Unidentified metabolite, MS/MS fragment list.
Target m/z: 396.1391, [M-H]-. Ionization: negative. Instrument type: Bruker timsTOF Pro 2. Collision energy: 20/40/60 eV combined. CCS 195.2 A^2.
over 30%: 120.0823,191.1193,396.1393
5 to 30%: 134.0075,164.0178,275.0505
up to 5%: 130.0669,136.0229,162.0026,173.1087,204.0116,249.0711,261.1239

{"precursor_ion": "C21H22N3O3S-", "formula": "C21H23N3O3S", "rdbe": "12", "groups": "amide; lactam; thioether; benzene ring", "smiles": "c1cc(C)c(NC(=O)CN(C)C(=O)CN2C(=O)CSc3ccccc32)cc1C"}
